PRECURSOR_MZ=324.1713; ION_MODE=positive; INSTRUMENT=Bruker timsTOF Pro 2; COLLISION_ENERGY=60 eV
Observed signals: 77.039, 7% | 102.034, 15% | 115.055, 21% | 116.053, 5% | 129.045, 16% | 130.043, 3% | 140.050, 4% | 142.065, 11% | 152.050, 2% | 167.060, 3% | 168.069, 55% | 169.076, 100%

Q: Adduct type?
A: [M+H]+
Q: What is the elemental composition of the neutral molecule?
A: C19H21N3O2
Q: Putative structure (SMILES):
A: O=C(c1nc2ccccc2nc1C1CC1)N1CC(C2CCOC2)C1
